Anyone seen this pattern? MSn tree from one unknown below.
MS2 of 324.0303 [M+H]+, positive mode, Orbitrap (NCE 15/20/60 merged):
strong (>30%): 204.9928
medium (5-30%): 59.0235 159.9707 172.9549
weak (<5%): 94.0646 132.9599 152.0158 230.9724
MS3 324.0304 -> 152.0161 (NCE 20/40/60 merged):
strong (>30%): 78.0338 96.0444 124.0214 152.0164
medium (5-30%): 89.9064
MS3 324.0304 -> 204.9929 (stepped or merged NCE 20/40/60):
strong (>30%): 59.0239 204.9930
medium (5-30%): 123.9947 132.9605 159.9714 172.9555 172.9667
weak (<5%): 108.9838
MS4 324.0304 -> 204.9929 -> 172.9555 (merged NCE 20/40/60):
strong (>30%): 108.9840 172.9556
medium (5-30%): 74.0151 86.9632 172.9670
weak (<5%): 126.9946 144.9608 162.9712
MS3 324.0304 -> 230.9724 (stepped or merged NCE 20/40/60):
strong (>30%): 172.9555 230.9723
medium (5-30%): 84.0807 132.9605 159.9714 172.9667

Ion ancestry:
C14H12Cl2N3O2+ -(C7H5NO)-> C7H7Cl2N2O+ -(H4N2)-> C7H3Cl2O+
C14H12Cl2N3O2+ -(C6H7N)-> C8H5Cl2N2O2+
formula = C14H11Cl2N3O2
smiles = O=C(NNC(=O)c1ccc(Cl)cc1Cl)Nc1ccccc1
